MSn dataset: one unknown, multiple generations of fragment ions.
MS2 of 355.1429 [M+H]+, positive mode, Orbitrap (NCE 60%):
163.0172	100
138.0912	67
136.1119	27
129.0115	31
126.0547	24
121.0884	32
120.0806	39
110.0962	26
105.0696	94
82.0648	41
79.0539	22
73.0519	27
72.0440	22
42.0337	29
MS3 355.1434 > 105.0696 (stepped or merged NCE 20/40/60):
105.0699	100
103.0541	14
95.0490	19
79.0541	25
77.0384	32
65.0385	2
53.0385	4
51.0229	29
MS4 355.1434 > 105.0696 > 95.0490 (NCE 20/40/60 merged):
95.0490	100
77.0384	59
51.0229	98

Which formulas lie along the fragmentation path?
C15H23N4O4S+ -(C7H14N4O4S)-> C8H9+
- Molecular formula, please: C15H22N4O4S
- Resolved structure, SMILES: CN1CC2(CC3CCC(C2)N3S(=O)(=O)c2cn(C)cn2)OCC1=O
